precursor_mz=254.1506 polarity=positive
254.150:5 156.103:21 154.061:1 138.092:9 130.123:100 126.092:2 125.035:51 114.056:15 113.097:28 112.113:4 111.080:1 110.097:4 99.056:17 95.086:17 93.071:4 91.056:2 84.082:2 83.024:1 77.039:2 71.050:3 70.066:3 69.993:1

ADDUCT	[M+H]+
FORMULA	C12H19N3O3
FRAGMENTS	156.103 C8H14NO2+; 138.092 C8H12NO+; 130.123 C7H16NO+; 125.035 C5H5N2O2+; 114.056 C5H8NO2+; 113.097 C7H13O+; 99.056 C4H7N2O+; 95.086 C7H11+
GROUPS	alcohol, urea, pyrrolidine
SMILES	c1c(NC(=O)N2CCCC2CCCO)noc1C
NAME	2-(3-hydroxypropyl)-N-(5-methyl-1,2-oxazol-3-yl)pyrrolidine-1-carboxamide
INSTRUMENT	Bruker timsTOF Pro 2
COLLISION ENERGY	20/40/60 eV combined
CCS	153.6
